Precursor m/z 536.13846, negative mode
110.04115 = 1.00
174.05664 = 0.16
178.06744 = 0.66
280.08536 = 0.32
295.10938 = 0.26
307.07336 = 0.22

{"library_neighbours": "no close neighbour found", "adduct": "[M+Cl]-", "formula": "C28H24FN3O5", "groups": "amide; methoxy; benzene ring; pyridine; aryl fluoride", "name": "Cabozantinib", "smiles": "COc1cc2nccc(Oc3ccc(NC(=O)C4(C(=O)Nc5ccc(F)cc5)CC4)cc3)c2cc1OC", "instrument": "Orbitrap ID-X", "collision_energy": "60% (normalized)"}
